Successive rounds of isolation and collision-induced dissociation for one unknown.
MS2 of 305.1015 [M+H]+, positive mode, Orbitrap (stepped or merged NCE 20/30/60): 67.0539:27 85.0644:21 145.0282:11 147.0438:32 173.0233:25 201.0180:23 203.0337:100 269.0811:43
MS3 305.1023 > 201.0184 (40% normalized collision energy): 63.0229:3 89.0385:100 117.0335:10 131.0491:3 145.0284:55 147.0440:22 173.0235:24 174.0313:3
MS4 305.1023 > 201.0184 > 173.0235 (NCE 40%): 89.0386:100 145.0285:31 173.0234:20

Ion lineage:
C16H17O6+ -(C5H12O2)-> C11H5O4+ -(CO)-> C10H5O3+
FORMULA: C16H16O6
CLASS: Phenylpropanoids and polyketides > Coumarins and derivatives > Furanocoumarins
NP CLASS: Shikimates and Phenylpropanoids / Coumarins
NAME: Heraclenol
SMILES: CC(C)(O)C(O)COc1c2occc2cc2ccc(=O)oc12
